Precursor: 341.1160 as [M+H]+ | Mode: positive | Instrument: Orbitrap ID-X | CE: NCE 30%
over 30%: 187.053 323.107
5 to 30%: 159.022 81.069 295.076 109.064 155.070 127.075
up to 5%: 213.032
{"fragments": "323.107 C15H19N2O4S+, 187.053 C7H11N2O2S+, 159.022 C5H7N2O2S+", "formula": "C15H20N2O5S", "rdbe": "7", "groups": "carboxylic acid; ester; amide; thiazole", "smiles": "C1CCC(C(=O)Nc2nc(C)c(C(=O)OCC)s2)C(C(=O)O)C1", "name": "2-({[5-(ethoxycarbonyl)-4-methyl-1,3-thiazol-2-yl]amino}carbonyl)cyclohexanecarboxylic acid"}
